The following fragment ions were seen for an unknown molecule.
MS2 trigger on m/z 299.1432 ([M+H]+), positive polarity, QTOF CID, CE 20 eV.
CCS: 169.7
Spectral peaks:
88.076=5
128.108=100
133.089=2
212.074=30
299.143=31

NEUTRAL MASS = 298.1351
FRAGMENTS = 212.074 C10H14NO2S+; 128.108 C7H14NO+; 88.076 C4H10NO+
NEUTRAL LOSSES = C4H9NO (morpholine) to 212.074
FORMULA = C14H22N2O3S
SMILES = CC(CN1CCOCC1)Nc1ccc(S(C)(=O)=O)cc1
